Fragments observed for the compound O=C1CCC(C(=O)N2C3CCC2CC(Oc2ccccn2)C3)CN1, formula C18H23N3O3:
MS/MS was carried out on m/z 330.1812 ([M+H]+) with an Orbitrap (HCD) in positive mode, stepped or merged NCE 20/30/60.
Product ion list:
30-100%	235.1439 [C13H19N2O2+] / 110.0960 [C7H12N+] / 96.0440 [C5H6NO+]
5-30%	143.0812 [C6H11N2O2+] / 93.0695 [C7H9+] / 330.1812 [C18H24N3O3+] / 98.0595 [C5H8NO+] / 91.0537 [C7H7+]
0-5%	68.0491 [C4H6N+] / 126.0545 [C6H8NO2+] / 67.0538 [C5H7+] / 114.0545 [C5H8NO2+]
